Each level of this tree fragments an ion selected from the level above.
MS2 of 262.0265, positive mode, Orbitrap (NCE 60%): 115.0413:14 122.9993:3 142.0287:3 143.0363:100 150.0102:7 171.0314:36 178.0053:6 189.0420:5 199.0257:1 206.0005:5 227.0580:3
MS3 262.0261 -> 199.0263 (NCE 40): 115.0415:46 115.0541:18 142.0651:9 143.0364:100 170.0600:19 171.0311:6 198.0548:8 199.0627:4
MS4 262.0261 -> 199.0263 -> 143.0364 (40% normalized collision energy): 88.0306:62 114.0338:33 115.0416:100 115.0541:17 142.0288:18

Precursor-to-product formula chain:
C13H9ClNO3+ -(C2H4Cl)-> C11H5NO3+ -(C2O2)-> C9H5NO+
ADDUCT: [M+H-H2O]+
FORMULA: C13H10ClNO4
SMILES: O=C(O)c1c[nH]cc1-c1cc(Cl)c2c(c1)OCCO2
NAME: 4-(8-chloro-2,3-dihydro-1,4-benzodioxin-6-yl)-1H-pyrrole-3-carboxylic acid
